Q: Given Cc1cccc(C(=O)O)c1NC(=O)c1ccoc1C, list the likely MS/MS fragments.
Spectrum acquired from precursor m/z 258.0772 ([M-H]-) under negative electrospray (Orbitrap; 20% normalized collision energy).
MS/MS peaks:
81.0341 (16, C5H5O-), 125.0238 (6), 186.0916 (18, C12H12NO-), 214.0864 (100, C13H12NO2-), 258.0762 (69, C14H12NO4-)
